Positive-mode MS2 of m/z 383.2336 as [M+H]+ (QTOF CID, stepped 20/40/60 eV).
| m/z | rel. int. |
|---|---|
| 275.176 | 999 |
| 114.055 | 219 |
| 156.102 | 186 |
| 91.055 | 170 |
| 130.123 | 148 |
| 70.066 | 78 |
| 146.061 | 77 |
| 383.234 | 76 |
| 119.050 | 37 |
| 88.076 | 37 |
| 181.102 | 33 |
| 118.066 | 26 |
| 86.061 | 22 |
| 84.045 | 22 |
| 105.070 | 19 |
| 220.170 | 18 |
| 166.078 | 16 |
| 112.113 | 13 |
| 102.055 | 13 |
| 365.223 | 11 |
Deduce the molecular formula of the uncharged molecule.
C23H30N2O3
Which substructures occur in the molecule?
urea; benzene ring
Connectivity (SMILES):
CC1CCN(C(=O)NCc2ccccc2COCc2ccccc2)CC(C)O1
